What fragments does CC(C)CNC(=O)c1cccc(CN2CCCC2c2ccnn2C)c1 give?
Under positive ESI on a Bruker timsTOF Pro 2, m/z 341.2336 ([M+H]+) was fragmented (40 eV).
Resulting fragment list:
# tall (>30%)
119.0495, 259.1810
# medium (5-30%)
83.0611, 91.0549, 190.1231
# short (<5%)
134.0609, 135.0921, 186.0919
